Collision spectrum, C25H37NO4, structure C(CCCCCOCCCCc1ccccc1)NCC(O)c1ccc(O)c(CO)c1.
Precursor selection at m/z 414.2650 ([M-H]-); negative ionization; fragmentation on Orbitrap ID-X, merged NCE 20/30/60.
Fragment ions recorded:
large, >30%: 396.253,414.263,394.237
medium, 5-30%: 366.242,133.053,106.042,163.064,378.242,93.034,161.048
small, <5%: 91.055,160.040
